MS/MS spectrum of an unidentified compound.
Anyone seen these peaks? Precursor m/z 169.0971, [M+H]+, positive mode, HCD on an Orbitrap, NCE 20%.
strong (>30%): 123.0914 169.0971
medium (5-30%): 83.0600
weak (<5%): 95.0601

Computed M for [M+H]+: 169.0971 - 1.0073 = 168.0898
At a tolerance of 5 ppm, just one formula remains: C8H12N2O2, with -0.3 ppm error and an RDBE of 4.
Going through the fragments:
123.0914 C7H11N2+, loss of formic acid (or H2O + CO) (CH2O2)
95.0601 C5H7N2+, loss of C3H6O2
83.0600 C4H7N2+, loss of C4H6O2
Fragment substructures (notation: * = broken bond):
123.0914 *C(C)(C)c1cnn(C)c1
83.0600 *c1cnn(C)c1
This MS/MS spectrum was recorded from Cn1cc(C(C)(C)C(=O)O)cn1, which has the formula C8H12N2O2.
